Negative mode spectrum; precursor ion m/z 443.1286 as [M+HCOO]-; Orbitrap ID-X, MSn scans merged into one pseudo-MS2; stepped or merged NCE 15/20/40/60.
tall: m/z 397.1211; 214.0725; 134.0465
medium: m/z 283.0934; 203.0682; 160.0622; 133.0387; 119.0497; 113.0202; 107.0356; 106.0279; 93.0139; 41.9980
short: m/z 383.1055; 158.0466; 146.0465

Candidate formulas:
C19H16F2N6O2 (+0.3 ppm), C19H24F2N2OS2 (+1.5 ppm), C18H26ClF3O2S (+2.5 ppm); 83 CHNOPSFCl formulas within 5 ppm
Top-ranked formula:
C19H16F2N6O2
Give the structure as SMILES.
O=C(NCCn1ncc2c(NCc3ccco3)ncnc21)c1ccc(F)cc1F
